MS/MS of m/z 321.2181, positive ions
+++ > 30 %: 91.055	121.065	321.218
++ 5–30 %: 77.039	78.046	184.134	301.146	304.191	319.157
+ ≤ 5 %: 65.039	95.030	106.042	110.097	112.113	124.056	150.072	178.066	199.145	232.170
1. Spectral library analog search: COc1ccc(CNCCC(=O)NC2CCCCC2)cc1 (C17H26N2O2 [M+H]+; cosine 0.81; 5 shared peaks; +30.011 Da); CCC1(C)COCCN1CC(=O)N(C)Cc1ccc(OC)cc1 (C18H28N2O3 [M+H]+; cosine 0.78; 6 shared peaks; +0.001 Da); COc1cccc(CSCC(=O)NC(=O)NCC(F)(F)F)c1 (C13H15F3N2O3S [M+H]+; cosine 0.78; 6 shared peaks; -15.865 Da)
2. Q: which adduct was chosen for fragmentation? [M+H]+
3. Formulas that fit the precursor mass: C16H33O4P (-2.6 ppm), C18H28N2O3 (+2.6 ppm), C16H25FN6 (-5.2 ppm), C23H28O (-10.0 ppm); 15 CHNOPSFCl formulas within 10 ppm
4. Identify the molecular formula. C18H28N2O3
5. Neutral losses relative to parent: H3N (ammonia) to 304.191
6. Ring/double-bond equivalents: 6
7. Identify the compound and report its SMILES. COc1cccc(COC(C)C(=O)N2CCCC(C)C2CN)c1
8. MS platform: Bruker timsTOF Pro 2
9. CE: stepped 20/40/60 eV
10. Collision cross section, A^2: 171.3
